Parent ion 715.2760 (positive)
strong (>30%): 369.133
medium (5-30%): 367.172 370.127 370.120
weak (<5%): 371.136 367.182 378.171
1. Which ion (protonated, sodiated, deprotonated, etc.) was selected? [2M+Na]+
2. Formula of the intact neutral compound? C20H18N4O2
3. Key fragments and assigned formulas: 369.133 C20H18N4NaO2+
4. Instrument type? Bruker timsTOF Pro 2
5. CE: 20 eV
6. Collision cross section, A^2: 275.2
